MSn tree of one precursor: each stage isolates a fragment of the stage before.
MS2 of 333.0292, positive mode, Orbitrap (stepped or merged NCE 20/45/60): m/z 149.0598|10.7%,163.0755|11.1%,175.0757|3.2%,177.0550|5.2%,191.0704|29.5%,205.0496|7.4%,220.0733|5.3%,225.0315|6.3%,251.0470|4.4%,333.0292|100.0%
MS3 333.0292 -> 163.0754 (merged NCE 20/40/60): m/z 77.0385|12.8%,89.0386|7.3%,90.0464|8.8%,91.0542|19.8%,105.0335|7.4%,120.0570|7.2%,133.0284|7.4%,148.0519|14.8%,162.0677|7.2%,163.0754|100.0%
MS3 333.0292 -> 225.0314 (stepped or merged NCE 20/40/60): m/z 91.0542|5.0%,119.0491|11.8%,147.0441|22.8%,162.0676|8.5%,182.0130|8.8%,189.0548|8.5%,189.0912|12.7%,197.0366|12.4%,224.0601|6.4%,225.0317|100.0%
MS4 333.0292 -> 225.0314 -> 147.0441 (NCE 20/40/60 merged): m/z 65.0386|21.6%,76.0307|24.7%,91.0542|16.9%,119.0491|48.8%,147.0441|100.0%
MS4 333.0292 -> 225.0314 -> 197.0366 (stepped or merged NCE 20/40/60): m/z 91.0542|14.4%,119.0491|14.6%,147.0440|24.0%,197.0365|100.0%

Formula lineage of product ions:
C14H15Cl2O5+ -(C4H4Cl2O3)-> C10H11O2+
Question: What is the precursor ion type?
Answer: [M+H]+
Question: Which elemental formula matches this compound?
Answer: C14H14Cl2O5
Question: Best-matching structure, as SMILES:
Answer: COc1cc(OC)c2c(=O)oc(CC(O)C(Cl)Cl)cc2c1
Question: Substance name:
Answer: 3-(3,3-dichloro-2-hydroxypropyl)-6,8-dimethoxyisochromen-1-one
Question: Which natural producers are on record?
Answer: Hamigera fusca
